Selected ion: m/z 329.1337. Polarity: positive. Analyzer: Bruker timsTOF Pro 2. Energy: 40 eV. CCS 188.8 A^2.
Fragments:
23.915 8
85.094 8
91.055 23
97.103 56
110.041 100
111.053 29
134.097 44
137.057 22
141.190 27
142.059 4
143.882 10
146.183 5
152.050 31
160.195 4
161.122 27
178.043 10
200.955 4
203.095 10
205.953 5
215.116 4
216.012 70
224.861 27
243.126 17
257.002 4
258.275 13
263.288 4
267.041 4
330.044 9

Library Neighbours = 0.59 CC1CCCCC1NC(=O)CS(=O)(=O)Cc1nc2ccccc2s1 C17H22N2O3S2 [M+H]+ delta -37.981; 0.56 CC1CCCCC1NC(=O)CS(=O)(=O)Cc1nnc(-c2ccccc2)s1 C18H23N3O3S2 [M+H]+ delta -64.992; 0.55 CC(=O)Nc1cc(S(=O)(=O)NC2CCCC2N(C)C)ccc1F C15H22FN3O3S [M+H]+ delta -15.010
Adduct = [M+H]+
Formula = C15H21FN2O3S
Fragments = 216.012 C8H7FNO3S+; 152.050 C8H7FNO+; 110.041 C6H5FN+; 97.103 C7H13+
Groups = amide; sulfonamide; benzene ring; aryl fluoride
Smiles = O=S(=O)(NCC1(C)CCCC1)c1ccc(F)c(NC(C)=O)c1
